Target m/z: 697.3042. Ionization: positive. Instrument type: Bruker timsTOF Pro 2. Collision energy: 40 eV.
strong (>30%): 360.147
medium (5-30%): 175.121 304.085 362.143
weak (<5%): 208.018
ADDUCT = [2M+Na]+
FORMULA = C15H23N5O2S
PRECURSOR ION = C30H46N10NaO4S2+
FRAGMENTS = 175.121 C9H16N2Na+
SMILES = Cc1cc(C)nc(NS(=O)(=O)c2c(C)nn(C(C)(C)C)c2C)n1
NAME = 1-tert-butyl-N-(4,6-dimethylpyrimidin-2-yl)-3,5-dimethyl-1H-pyrazole-4-sulfonamide
